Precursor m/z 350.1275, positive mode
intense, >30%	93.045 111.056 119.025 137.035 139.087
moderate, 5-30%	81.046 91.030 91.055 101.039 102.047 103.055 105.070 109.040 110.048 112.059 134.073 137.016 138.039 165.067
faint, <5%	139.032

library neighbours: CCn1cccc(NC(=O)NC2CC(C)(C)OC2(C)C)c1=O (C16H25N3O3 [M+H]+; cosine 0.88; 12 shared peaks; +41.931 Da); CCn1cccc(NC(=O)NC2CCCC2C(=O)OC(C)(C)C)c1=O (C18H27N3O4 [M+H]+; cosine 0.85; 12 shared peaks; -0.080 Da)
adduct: [M+H]+
neutral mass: 349.1193
formula: C17H20ClN3O3
smiles: CCn1cccc(NC(=O)NC(COC)c2ccc(Cl)cc2)c1=O
instrument: Bruker timsTOF Pro 2
collision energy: 60 eV
ccs: 184.1
